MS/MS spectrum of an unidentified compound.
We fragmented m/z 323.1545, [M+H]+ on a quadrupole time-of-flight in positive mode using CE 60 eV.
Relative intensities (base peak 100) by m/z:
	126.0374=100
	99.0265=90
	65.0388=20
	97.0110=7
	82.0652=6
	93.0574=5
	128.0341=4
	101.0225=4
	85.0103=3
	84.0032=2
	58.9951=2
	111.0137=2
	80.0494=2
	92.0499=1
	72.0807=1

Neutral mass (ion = [M+H]+): 323.1545 - 1.0073 = 322.1472 Da.
Elemental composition C15H22N4O2S (+2.7 ppm, RDBE 7), picked from 39 formulas within 10 ppm.
Explained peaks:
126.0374 C6H8NS+, loss of C9H15N3O2
97.0110 C5H5S+, loss of C10H18N4O2
93.0574 C6H7N+, loss of C9H16N3O2S
82.0652 C5H8N+, loss of C10H15N3O2S
65.0388 C5H5+, loss of C10H18N4O2S
Portions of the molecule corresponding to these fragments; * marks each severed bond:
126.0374 *Cc1ncc(CC)s1
Structure: CCc1cnc(CNC(=O)NCC2CC(=O)N(C3CC3)C2)s1 (C15H22N4O2S).
